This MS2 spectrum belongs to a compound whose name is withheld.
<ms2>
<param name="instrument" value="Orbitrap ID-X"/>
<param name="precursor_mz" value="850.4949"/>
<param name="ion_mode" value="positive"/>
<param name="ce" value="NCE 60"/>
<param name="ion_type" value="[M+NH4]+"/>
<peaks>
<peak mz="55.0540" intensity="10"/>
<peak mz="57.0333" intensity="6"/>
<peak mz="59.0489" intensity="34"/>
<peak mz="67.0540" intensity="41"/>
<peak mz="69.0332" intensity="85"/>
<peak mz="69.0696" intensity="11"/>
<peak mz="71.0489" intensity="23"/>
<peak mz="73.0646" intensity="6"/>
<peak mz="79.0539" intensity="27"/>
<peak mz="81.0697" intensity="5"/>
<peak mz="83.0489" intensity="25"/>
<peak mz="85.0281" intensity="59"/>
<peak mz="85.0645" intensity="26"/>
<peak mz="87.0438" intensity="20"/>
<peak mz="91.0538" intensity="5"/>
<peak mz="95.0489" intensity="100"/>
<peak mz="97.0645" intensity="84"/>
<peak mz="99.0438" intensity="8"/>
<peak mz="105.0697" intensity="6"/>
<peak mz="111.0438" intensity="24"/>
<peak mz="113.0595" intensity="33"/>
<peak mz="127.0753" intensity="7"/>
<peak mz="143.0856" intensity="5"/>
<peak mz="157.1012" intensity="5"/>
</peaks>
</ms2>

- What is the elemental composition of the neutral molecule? C45H68O14
- Proposed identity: Marsdenoside B
- Inferred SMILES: CC=C(C)C(=O)OC1C2C3(C)CCC(OC4CC(OC)C(OC5OC(C)C(O)C(OC)C5O)C(C)O4)CC3CCC23OC32CCC(C(C)=O)C2(C)C1OC(=O)C(C)=CC
- Family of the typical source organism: Apocynaceae
